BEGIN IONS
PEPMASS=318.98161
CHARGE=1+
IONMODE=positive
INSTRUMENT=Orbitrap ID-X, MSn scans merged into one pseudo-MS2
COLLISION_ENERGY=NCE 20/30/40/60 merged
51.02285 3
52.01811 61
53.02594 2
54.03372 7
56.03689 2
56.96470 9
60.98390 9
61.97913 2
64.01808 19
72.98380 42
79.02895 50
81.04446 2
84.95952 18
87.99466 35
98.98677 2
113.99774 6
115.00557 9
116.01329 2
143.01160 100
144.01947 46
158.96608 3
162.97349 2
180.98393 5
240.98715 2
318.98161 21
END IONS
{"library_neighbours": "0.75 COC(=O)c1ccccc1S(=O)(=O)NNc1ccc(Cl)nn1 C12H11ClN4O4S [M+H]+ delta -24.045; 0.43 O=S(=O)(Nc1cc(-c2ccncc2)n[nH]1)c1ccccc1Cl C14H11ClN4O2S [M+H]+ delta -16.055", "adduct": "[M+H]+", "neutral_mass": "317.9745", "formula": "C10H8Cl2N4O2S", "fragments": "143.01160 C4H4ClN4+; 79.02895 C4H3N2+; 64.01808 C4H2N+", "rdbe": "8", "smiles": "O=S(=O)(NNc1ccc(Cl)nn1)c1ccc(Cl)cc1"}
